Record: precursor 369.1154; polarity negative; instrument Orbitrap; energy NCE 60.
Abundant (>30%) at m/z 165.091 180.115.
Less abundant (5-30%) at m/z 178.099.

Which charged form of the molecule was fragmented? [M+Cl]-. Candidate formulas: C16H22N4O2S (-1.0 ppm), C10H25Cl2FN6O (+2.7 ppm), C9H25ClFN6O2P (+3.2 ppm), C8H21ClF2N8O2 (+4.8 ppm); 26 CHNOPSFCl formulas within 5 ppm. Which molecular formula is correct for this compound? C16H22N4O2S. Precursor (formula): C16H22ClN4O2S-. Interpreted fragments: 180.115 C9H14N3O-, 178.099 C9H12N3O-. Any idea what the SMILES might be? Cn1nc(C2CCCOC2)cc1NC(=O)NC(C)c1cccs1.
